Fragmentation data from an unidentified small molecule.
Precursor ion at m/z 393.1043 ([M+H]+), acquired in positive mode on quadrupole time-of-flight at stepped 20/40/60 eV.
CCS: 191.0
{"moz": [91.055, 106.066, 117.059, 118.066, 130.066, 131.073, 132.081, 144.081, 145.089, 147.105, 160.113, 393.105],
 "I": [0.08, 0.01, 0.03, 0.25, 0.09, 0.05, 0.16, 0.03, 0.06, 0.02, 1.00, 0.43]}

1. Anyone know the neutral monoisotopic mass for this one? 392.0961
2. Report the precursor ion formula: C19H22ClN2O3S+
3. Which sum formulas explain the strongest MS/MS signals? 160.113 C11H14N+; 132.081 C9H10N+; 130.066 C9H8N+; 118.066 C8H8N+; 91.055 C7H7+
4. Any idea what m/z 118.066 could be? C8H8N+
5. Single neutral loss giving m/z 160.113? C8H8ClNO3S
6. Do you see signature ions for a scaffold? 91.055 = benzyl/tropylium
7. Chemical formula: C19H21ClN2O3S
8. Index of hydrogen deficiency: 10
9. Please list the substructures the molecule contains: amide; aniline nitrogen; benzene ring; aryl chloride
10. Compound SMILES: CC1CCc2ccccc2N1CC(=O)Nc1cc(S(C)(=O)=O)ccc1Cl
